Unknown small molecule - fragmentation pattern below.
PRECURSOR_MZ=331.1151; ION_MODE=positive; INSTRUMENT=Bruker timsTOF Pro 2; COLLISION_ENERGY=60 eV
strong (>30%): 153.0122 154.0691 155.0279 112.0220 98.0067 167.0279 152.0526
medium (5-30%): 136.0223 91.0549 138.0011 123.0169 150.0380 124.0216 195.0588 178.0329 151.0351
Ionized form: [M+H]+. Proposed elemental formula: C14H22N2O3S2. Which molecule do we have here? 4-cyclopentyl-N-(2-methanesulfonyl-2-methylpropyl)-1,3-thiazole-5-carboxamide. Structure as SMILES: CC(C)(CNC(=O)c1scnc1C1CCCC1)S(C)(=O)=O.
